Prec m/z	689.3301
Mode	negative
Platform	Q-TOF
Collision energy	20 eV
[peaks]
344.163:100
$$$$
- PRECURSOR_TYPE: [2M-H]-
- Identify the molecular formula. C18H23N3O4
- Can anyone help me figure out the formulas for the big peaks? 344.163 C18H22N3O4-
